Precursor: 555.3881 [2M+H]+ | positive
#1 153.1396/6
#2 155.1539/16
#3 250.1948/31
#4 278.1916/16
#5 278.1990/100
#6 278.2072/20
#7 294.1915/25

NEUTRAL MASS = 277.1903
FORMULA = C14H23N5O
NAME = 2-(1-methyl-1H-1,2,3-triazol-5-yl)-1-(1-methyl-decahydro-1,6-naphthyridin-6-yl)ethan-1-one
SMILES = CN1CCCC2CN(C(=O)Cc3cnnn3C)CCC21
INSTRUMENT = Bruker timsTOF Pro 2
COLLISION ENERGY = 40 eV
CCS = 247.5
